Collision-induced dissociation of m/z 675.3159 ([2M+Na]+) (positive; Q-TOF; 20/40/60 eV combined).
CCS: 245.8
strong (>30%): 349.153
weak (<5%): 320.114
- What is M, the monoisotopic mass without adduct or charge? 326.1630
- Anyone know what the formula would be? C19H22N2O3
- Major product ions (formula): 349.153 C19H22N2NaO3+
